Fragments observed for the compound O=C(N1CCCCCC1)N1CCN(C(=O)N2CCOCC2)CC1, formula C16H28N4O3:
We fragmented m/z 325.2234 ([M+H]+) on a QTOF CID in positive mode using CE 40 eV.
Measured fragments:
TALL, over 30%	126.092 [C7H12NO+]
MEDIUM, 5 to 30%	83.086 [C6H11+] / 98.097 [C6H12N+] / 114.055 [C5H8NO2+]
SHORT, up to 5%	70.029 [C3H4NO+] / 70.065 [C4H8N+] / 81.070 [C6H9+]
